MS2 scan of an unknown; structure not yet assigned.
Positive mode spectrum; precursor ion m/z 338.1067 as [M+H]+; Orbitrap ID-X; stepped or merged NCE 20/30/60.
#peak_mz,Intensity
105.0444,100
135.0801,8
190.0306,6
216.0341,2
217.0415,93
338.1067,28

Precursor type [M+H]+; M(neutral) = 338.1067 - 1.0073 = 337.0994 Da.
34 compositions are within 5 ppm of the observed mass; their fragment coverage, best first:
C16H17ClFN3O2 +0.3 ppm, 100%
C17H15N5OS -0.9 ppm, 100%
C11H14F3N5O4 -1.1 ppm, 100%
C14H13F2N5O3 +2.3 ppm, 100%
Candidates C17H15N5OS and C11H14F3N5O4 explain the spectrum equally; C17H15N5OS is correct (-0.9 ppm, RDBE 13).
Explaining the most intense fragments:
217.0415 C9H7N5S+, loss of C8H9O
135.0801 C9H11O+, loss of C8H5N5S
The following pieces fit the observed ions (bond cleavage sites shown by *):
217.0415 *Cc1nn2c(-c3ccccn3)nnc2s1
135.0801 *COc1c(C)cccc1C
Assigned: 2,6-dimethylphenyl [3-(2-pyridinyl)[1,2,4]triazolo[3,4-b][1,3,4]thiadiazol-6-yl]methyl ether / C17H15N5OS / Cc1cccc(C)c1OCc1nn2c(-c3ccccn3)nnc2s1
